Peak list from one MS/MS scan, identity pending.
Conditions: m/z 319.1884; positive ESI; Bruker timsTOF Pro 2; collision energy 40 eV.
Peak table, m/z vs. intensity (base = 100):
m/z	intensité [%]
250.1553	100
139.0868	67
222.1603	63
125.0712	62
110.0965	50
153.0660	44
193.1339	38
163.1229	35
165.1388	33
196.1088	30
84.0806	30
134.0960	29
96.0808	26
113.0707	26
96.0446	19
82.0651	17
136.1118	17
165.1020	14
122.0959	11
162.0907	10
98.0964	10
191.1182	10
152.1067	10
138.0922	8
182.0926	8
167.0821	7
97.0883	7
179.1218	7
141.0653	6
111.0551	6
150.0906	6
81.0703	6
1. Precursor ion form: [M+H]+
2. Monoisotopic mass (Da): 318.1804
3. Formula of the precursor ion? C15H23N6O2+
4. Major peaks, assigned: 250.1553 C13H20N3O2+, 222.1603 C12H20N3O+, 125.0712 C6H9N2O+
5. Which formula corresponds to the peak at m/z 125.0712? C6H9N2O+
6. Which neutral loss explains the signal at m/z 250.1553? C2H3N3
7. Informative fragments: 84.0806 = tetrahydropyridinium (piperidine type)
8. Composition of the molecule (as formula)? C15H22N6O2
9. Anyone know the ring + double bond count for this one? 8
10. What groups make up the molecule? tertiary amine; piperidine; pyrimidine
11. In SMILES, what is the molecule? Cn1c(CN2CCCCC2Cn2cncn2)cc(=O)n(C)c1=O
